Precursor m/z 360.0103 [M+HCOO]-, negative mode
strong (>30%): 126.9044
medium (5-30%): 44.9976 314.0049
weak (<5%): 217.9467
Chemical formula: C12H14INO. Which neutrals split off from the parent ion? CH2O2 (formic acid from the adduct) to 314.0049. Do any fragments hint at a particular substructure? 126.9044 = iodide. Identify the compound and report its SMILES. Ic1ccc(NC(=O)C2CCCC2)cc1. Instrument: Orbitrap ID-X. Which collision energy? 60% (normalized).
